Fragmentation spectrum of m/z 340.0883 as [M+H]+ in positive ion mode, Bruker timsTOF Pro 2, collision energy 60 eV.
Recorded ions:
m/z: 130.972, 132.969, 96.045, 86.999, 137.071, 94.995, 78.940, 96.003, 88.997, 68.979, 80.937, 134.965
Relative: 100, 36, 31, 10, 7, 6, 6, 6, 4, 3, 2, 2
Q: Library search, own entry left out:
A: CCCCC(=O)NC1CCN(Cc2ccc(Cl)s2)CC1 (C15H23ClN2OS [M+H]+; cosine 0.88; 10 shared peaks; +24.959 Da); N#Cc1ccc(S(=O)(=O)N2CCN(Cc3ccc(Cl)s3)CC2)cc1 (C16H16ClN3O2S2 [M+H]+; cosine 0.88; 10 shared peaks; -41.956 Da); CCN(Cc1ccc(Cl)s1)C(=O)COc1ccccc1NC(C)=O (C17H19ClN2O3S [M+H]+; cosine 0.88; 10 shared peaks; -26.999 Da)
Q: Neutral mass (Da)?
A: 339.0808
Q: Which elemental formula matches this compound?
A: C15H18ClN3O2S
Q: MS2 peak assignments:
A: 137.071 C7H9N2O+; 130.972 C5H4ClS+; 96.045 C5H6NO+; 96.003 C5H4S+; 94.995 C5H3S+
Q: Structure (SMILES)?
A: CCN(Cc1ccc(Cl)s1)C(=O)Cc1c(C)nc(C)[nH]c1=O
